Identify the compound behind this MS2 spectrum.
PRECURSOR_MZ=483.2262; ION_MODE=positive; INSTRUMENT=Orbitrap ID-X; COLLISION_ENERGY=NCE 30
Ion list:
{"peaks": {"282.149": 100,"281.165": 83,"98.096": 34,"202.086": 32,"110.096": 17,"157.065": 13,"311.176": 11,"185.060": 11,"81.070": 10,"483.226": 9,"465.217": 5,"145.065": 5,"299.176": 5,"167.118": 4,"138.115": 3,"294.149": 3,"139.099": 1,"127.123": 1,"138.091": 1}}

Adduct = [M+H]+
Formula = C30H30N2O4
Smiles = C1CCCC(NC(=O)COc2ccc3ccccc3c2)C1NC(=O)COc1ccc2ccccc2c1
